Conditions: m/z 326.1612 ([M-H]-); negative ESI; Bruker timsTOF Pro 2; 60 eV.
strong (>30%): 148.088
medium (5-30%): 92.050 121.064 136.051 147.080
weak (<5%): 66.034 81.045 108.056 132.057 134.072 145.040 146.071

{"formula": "C17H21N5O2", "precursor_ion": "C17H20N5O2-", "smiles": "Cc1ccncc1C(=O)NCC1CCC(c2nc(C3CC3)n[nH]2)O1", "name": "N-{[(2R,5S)-5-(3-cyclopropyl-1H-1,2,4-triazol-5-yl)oxolan-2-yl]methyl}-4-methylpyridine-3-carboxamide"}
